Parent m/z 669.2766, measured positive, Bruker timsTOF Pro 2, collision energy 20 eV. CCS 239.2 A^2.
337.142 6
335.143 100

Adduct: [2M+H]+
Neutral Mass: 334.1351
Formula: C17H22N2O3S
